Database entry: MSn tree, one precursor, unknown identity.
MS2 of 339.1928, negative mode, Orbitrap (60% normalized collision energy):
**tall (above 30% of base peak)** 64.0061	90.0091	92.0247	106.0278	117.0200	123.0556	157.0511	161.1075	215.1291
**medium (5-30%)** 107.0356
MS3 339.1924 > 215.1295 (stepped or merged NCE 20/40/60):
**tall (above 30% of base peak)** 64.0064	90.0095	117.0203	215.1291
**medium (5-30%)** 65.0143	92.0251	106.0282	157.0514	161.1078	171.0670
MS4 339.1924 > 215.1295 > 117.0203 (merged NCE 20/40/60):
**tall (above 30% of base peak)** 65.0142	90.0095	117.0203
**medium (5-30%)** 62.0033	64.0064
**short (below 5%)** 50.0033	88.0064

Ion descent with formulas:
C18H23N6O- -(C6H8N2O)-> C12H15N4- -(C7H14)-> C5HN4-
adduct: [M-H]-
formula: C18H24N6O
name: N-[1-(4,6-dimethylpyrimidin-2-yl)-4-cyanopyrazol-5-yl]-2-propylpentanamide
smiles: C(CC)C(CCC)C(=O)Nc1c(C#N)cnn1-c1nc(C)cc(C)n1
